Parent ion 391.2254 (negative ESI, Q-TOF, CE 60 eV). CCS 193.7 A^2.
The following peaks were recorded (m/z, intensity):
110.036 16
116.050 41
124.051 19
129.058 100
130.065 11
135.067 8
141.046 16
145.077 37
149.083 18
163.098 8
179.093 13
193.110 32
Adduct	[M-H]-
Formula	C22H28N6O
Fragments	145.077 C9H9N2-; 129.058 C9H7N-; 116.050 C8H6N-
Smiles	c1cc(CNC2CCCN(c3cc(N4CCOCC4)ncn3)C2)c2[nH]ccc2c1
Name	N-[(1H-indol-7-yl)methyl]-1-[6-(morpholin-4-yl)pyrimidin-4-yl]piperidin-3-amine
